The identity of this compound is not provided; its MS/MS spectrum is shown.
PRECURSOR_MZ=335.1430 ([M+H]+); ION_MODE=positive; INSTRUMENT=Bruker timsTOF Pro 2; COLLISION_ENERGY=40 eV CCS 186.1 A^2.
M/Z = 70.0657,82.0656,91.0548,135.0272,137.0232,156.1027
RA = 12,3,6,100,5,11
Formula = C17H22N2O3S
Groups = carboxylic acid, amide, tertiary amine, thioether, benzene ring
Smiles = CCN(CC(=O)O)C1CC(NC(=O)C2CSc3ccccc32)C1
